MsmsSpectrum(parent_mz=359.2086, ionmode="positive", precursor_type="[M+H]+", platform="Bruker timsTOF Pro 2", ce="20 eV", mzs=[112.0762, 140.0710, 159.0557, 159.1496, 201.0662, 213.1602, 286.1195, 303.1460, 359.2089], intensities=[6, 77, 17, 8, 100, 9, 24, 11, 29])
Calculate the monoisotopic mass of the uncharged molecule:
358.2005
Parent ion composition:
C19H27N4O3+
Formula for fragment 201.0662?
C11H9N2O2+
MolecularFormula:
C19H26N4O3
Anyone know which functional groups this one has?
amide; benzene ring
Which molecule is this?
N-[(tert-butylcarbamoyl)methyl]-N-ethyl-3-(4-oxo-1,4-dihydrocinnolin-1-yl)propanamide
Structure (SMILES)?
CCN(CC(=O)NC(C)(C)C)C(=O)CCn1ncc(=O)c2ccccc21
